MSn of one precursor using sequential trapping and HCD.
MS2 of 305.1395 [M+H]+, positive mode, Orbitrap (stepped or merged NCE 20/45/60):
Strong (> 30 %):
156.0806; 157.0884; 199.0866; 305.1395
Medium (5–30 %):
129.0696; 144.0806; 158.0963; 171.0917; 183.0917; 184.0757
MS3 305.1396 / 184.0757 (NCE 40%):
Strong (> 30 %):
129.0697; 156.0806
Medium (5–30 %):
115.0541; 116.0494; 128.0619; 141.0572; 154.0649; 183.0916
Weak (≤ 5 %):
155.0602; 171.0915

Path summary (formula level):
C18H17N4O+, minus C6H7N3 gives C12H10NO+
Q: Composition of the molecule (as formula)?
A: C18H16N4O
Q: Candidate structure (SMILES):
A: Cc1ccc2nc(C)c(C(=O)NN=Cc3cccnc3)cc2c1
